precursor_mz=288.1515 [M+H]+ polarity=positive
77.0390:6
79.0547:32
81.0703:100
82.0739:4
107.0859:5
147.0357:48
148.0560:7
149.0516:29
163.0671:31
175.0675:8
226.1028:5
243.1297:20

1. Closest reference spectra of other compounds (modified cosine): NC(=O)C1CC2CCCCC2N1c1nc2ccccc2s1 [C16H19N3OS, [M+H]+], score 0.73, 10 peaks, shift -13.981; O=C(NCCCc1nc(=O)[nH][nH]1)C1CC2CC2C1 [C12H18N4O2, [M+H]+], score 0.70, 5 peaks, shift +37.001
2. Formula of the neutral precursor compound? C16H18FN3O
3. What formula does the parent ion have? C16H19FN3O+
4. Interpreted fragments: 243.1297 C15H16FN2+, 175.0675 C10H8FN2+, 163.0671 C9H8FN2+, 149.0516 C8H6FN2+, 147.0357 C8H4FN2+, 81.0703 C6H9+, 79.0547 C6H7+, 77.0390 C6H5+
5. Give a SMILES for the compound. N#Cc1c(F)cccc1N1C(C(N)=O)CC2CCCCC21
6. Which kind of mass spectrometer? Bruker timsTOF Pro 2
7. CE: 40 eV
8. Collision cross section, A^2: 163.5
